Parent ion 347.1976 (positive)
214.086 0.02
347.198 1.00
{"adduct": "[M+H]+", "candidate_formulas": "C20H22N6 (-0.8 ppm), C17H28F2N2OS (+3.7 ppm), C9H24F2N8O4 (+4.2 ppm), C19H26F4O (-4.8 ppm); 21 CHNOPSFCl formulas within 5 ppm", "formula": "C20H22N6", "precursor_ion": "C20H23N6+", "instrument": "Orbitrap ID-X", "collision_energy": "20% (normalized)"}
